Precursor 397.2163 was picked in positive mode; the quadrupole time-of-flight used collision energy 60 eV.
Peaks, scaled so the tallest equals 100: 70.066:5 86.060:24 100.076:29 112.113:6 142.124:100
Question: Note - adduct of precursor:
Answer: [M+H]+
Question: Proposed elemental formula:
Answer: C20H32N2O4S
Question: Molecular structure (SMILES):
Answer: CCCCN1CCOCC1C(=O)Nc1cccc(CS(=O)(=O)C(C)(C)C)c1
